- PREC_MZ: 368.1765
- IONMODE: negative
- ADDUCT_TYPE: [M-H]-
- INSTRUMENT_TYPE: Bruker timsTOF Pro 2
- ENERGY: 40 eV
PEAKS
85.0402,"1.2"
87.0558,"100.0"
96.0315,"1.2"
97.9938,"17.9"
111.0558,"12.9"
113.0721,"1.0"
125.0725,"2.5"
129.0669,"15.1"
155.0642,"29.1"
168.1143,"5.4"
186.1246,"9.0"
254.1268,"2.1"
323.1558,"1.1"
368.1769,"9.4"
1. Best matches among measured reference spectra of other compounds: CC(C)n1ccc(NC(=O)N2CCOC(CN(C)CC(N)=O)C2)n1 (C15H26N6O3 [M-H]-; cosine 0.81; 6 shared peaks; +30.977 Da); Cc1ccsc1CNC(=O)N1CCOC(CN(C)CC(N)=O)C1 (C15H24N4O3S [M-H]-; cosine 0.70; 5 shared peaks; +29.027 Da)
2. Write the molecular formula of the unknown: C16H27N5O3S
3. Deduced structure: CN(CC(N)=O)CC1CN(C(=O)Nc2ncc(C(C)(C)C)s2)CCO1
